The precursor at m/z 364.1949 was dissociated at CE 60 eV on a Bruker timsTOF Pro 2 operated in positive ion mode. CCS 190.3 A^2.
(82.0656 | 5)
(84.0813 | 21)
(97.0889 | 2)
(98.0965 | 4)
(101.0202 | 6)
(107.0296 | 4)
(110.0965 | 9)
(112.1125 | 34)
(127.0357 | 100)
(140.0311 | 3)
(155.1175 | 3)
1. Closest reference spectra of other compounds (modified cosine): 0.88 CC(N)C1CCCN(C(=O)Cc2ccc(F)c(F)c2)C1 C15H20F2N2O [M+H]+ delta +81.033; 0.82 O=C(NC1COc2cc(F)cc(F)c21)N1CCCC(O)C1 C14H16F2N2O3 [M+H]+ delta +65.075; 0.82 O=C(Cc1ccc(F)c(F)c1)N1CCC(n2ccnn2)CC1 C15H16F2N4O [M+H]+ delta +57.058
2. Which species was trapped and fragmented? [M+H]+
3. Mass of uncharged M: 363.1871
4. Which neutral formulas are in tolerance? C20H27ClFN3 (-0.4 ppm), C18H23F2N5O (+1.5 ppm), C12H25N7O6 (+2.7 ppm), C17H27F2NO5 (+5.2 ppm); 41 CHNOPSFCl formulas within 10 ppm
5. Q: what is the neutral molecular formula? C18H23F2N5O
6. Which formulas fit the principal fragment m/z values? 127.0357 C7H5F2+; 112.1125 C7H14N+; 84.0813 C5H10N+
7. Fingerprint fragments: 84.0813 = tetrahydropyridinium (piperidine type)
8. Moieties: amide, tertiary amine, benzene ring, piperidine, aryl fluoride
9. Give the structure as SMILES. CCN1CCC(NC(=O)c2nnn(Cc3ccc(F)cc3F)c2C)CC1
